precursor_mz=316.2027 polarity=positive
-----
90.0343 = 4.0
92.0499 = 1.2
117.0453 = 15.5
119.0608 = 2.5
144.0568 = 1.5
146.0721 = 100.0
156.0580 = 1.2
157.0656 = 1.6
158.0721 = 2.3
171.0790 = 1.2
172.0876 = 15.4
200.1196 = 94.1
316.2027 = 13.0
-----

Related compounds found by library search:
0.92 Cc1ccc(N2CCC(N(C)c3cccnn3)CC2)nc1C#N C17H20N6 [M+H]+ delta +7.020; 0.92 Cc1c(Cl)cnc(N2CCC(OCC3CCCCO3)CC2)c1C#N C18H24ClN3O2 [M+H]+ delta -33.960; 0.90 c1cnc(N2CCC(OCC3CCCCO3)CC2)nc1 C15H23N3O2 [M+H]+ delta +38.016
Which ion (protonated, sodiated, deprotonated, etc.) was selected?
[M+H]+
What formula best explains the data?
C18H25N3O2
Assigned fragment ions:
200.1196 C12H14N3+; 146.0721 C8H8N3+; 117.0453 C7H5N2+
Degrees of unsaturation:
8
Write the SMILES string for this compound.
C1CN(c2ccc(C)c(C#N)n2)CCC1OCC1CCCCO1
Instrument:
Bruker timsTOF Pro 2
Energy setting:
stepped 20/40/60 eV
CCS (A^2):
168.8
